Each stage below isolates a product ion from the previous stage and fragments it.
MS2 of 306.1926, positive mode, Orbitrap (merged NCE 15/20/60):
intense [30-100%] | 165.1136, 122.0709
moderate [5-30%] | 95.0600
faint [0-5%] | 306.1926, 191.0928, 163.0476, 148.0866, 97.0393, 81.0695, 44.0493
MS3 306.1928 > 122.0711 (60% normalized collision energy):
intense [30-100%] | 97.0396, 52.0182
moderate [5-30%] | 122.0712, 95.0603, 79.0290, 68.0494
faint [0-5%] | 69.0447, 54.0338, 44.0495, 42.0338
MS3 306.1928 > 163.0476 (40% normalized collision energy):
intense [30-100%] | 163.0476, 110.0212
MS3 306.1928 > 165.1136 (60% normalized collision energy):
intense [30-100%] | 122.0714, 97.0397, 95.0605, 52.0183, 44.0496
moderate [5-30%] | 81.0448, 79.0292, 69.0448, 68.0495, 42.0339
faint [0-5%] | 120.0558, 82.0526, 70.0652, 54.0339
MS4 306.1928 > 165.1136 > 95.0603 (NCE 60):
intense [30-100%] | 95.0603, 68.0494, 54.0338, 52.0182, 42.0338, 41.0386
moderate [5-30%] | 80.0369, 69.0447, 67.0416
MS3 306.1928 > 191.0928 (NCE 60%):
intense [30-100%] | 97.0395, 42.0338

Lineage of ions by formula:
C15H24N5O2+ -(C9H16N2O2)-> C6H8N3+
C15H24N5O2+ -(C7H11NO2)-> C8H13N4+ -(C3H6N2)-> C5H7N2+
C15H24N5O2+ -(C6H13NO)-> C9H11N4O+
Adduct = [M+H]+
Formula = C15H23N5O2
Name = 4-(pyrazin-2-yl)-N-[(1r,4r)-4-hydroxycyclohexyl]piperazine-1-carboxamide
Smiles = O=C(NC1CCC(O)CC1)N1CCN(c2cnccn2)CC1
